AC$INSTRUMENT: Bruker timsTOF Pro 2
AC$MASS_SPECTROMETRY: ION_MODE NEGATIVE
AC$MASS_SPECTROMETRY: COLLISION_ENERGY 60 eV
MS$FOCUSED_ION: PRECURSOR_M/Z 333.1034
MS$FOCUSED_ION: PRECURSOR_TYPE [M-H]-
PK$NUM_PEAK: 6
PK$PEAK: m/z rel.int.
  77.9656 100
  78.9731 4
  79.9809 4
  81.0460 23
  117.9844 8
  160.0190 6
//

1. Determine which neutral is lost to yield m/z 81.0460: C11H12N2O3S
2. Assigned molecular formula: C15H18N4O3S
3. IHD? 9
4. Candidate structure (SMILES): OCC(Cc1c[nH]c2ccccc12)NS(=O)(=O)c1cnn(C)c1
